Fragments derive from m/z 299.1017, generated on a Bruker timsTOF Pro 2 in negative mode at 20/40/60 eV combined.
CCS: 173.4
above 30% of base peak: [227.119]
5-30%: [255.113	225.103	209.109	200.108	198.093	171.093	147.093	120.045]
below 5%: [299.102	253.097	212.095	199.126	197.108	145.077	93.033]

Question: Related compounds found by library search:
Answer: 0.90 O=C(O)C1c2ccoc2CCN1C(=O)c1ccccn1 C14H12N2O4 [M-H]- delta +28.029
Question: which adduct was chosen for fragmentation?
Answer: [M-H]-
Question: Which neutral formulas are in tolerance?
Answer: C14H15F3N2O2 (+1.4 ppm), C10H17N6O3P (-3.3 ppm), C16H16N2O4 (-6.8 ppm); 42 CHNOPSFCl formulas within 10 ppm
Question: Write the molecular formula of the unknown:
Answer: C16H16N2O4
Question: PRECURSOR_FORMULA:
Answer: C16H15N2O4-
Question: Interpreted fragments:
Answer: 255.113 C15H15N2O2-, 227.119 C14H15N2O-, 209.109 C14H13N2-
Question: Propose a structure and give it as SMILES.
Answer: Cc1cnc(C(=O)N2CCc3occc3C2C(=O)O)cc1C
